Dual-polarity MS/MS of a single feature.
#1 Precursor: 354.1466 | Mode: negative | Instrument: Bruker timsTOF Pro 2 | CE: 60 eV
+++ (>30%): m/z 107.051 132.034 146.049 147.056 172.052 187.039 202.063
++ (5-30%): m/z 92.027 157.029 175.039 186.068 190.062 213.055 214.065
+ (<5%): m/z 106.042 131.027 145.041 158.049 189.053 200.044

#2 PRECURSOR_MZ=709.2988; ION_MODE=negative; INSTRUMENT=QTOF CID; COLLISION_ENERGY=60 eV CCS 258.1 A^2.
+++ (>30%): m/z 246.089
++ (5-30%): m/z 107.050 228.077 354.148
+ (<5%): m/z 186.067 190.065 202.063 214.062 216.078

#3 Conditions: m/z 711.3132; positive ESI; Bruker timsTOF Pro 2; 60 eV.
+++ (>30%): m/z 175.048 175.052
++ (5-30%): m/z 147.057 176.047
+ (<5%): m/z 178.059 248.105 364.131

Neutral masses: 355.1539 from 354.1466 as [M-H]-; 355.1530 from 709.2988 as [2M-H]-; 355.1530 from 711.3132 as [2M+H]+.
{"formula": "C19H21N3O4", "fragments": "from the [M-H]- precursor, 202.063 C10H8N3O2-; 172.052 C9H6N3O-; 147.056 C8H7N2O-; 146.049 C8H6N2O-; 107.051 C7H7O-", "smiles": "Cc1cccc(OCC(O)CNC(=O)c2ccc3c(c2)[nH]c(=O)n3C)c1"}
